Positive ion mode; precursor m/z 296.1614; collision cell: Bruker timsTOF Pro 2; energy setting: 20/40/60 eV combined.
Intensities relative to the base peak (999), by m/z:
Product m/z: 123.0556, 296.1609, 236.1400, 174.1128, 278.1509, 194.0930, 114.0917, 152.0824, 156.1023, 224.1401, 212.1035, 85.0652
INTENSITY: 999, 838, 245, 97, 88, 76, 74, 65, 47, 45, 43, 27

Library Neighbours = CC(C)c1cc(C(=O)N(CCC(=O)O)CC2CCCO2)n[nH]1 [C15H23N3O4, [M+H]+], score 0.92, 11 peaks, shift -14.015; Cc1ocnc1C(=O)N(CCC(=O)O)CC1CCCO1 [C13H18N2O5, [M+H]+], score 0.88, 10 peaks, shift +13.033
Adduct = [M+H]+
Neutral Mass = 295.1532
Formula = C14H21N3O4
Fragments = 278.1509 C14H20N3O3+; 236.1400 C12H18N3O2+; 194.0930 C9H12N3O2+; 174.1128 C8H16NO3+; 156.1023 C8H14NO2+; 152.0824 C7H10N3O+; 123.0556 C6H7N2O+; 114.0917 C6H12NO+
Smiles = CCc1cc(C(=O)N(CCC(=O)O)CC2CCCO2)n[nH]1
